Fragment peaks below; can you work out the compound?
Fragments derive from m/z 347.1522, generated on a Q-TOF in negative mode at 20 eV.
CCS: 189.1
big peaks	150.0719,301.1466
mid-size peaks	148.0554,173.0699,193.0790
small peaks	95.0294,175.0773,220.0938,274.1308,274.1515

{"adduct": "[M+HCOO]-", "formula": "C16H19FN4O", "smiles": "c1(C2CC2NC(=O)NCCc2ccnn2C)cccc(F)c1"}
